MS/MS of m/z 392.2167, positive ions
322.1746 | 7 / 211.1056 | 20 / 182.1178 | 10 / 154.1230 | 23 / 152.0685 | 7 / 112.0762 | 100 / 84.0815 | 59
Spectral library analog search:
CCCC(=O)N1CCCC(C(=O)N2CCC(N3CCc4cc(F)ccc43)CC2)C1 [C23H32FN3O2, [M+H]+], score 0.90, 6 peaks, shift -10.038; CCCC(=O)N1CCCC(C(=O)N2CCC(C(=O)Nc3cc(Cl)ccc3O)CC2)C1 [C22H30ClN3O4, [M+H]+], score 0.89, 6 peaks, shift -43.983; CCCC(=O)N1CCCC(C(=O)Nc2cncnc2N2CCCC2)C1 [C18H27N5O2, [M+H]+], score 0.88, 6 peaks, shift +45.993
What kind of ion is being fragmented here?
[M+H]+
Formulas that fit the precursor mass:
C21H30FN3OS (+0.2 ppm), C15H30ClN7O3 (-1.1 ppm), C18H28F3N3O3 (+2.9 ppm), C18H34ClN3O2S (+8.7 ppm); 61 CHNOPSFCl formulas within 10 ppm
Molecular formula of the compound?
C18H28F3N3O3
Label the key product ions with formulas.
154.1230 C9H16NO+; 112.0762 C6H10NO+; 84.0815 C5H10N+
How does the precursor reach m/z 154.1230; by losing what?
C9H13F3N2O2
SMILES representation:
C1C(NC(C)=O)CCC(C(F)(F)F)N1C(=O)C1CCCN(C(=O)CCC)C1
Which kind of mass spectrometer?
Bruker timsTOF Pro 2
CE:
40 eV
Collision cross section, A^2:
189.0
